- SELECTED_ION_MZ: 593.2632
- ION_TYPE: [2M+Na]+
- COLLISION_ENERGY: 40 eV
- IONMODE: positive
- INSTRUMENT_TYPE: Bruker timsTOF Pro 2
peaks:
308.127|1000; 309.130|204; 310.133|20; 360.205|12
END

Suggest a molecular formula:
C17H19NO3
Top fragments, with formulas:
308.127 C17H19NNaO3+
